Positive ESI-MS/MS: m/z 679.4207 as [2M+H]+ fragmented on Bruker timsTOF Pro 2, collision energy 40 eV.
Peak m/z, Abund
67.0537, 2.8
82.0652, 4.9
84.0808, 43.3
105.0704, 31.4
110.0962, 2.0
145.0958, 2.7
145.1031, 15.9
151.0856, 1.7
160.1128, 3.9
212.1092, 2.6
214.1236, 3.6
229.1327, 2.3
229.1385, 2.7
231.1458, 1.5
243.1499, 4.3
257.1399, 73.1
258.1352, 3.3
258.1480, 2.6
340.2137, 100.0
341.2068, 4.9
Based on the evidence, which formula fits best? C19H25N5O
Is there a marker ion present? 84.0808 = tetrahydropyridinium (piperidine type)
Inferred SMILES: Cc1cccc(CN(C(=O)c2cn(C3CCNCC3)nn2)C2CC2)c1
